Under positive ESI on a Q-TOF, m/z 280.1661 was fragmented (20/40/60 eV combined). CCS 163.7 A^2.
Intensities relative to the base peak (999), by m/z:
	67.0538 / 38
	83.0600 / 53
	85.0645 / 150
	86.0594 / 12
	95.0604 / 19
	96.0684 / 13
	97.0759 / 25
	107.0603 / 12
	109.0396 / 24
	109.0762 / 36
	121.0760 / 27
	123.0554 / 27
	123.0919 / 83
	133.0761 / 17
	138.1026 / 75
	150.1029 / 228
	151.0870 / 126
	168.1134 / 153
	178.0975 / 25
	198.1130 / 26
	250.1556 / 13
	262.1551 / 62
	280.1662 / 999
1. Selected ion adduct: [M+H]+
2. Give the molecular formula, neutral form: C14H21N3O3
3. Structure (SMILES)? CC1CCC(C(=O)NC2CCOC2c2nccn2C)O1
